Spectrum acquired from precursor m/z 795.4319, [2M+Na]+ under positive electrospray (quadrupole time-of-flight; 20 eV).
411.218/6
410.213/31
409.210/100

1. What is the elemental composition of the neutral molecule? C22H30N2O4
2. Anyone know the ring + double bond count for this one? 9
